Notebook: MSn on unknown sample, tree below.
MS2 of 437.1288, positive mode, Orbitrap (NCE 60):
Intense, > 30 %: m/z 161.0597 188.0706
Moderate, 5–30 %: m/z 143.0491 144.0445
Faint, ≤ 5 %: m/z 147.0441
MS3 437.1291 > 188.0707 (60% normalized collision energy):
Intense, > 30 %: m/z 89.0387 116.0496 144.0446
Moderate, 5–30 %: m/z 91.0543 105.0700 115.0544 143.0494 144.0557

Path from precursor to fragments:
C19H22FN4O5S+ -(C8H12FN3O3S)-> C11H10NO2+
Adduct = [M+NH4]+
Formula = C19H18FN3O5S
Smiles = Cc1ccc2c(c1)C(=O)N(C(C)C(=O)Nc1ccc(F)c(NS(C)(=O)=O)c1)C2=O
